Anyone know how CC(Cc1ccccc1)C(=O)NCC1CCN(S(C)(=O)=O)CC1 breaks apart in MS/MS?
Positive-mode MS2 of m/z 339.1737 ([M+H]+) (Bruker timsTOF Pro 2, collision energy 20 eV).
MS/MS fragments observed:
**high, 30-100%** 119.086 [C9H11+] / 176.075 [C7H14NO2S+] / 193.101 / 339.174 [C17H27N2O3S+]
**mid, 5-30%** 91.055 [C7H7+] / 147.081 [C10H11O+]
Ion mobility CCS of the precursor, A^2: 174.5
